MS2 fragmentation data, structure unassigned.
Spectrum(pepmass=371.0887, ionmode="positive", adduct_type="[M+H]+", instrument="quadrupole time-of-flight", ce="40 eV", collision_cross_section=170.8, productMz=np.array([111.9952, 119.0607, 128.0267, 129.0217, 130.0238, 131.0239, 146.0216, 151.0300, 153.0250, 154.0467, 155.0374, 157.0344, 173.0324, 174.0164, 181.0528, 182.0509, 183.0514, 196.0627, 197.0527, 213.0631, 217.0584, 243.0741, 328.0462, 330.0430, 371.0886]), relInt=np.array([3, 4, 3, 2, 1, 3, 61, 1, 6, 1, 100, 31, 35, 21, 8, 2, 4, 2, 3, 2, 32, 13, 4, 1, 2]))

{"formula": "C16H14ClF3N4O", "groups": "amide; aniline nitrogen; pyridine; piperazine; trifluoromethyl; aryl chloride", "smiles": "N1(c2ncccc2Cl)CCN(C(=O)c2ncccc2C(F)(F)F)CC1"}
